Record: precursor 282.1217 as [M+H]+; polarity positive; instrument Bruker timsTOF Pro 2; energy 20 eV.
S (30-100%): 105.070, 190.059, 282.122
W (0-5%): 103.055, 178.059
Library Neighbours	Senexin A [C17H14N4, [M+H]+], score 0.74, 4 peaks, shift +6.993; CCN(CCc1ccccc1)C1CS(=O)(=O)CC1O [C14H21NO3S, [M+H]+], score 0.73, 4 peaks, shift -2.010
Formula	C14H14F3N3
Fragments	190.059 C7H7F3N3+, 105.070 C8H9+
Smiles	Cc1cc(C(F)(F)F)nc(NCc2ccccc2C)n1
